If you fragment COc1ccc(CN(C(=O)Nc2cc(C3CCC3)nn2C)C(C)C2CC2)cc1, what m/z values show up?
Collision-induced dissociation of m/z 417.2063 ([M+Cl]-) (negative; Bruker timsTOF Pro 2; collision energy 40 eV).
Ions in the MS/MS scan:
m/z	rel_int	Ion
381.229	100	C22H29N4O2-
353.199	49	C20H25N4O2-
204.139	9	C13H18NO-
150.104	18	C8H12N3-
148.052	6	C7H6N3O-
122.073	4	C6H8N3-
120.045	5	C7H6NO-
107.051	26	C7H7O-
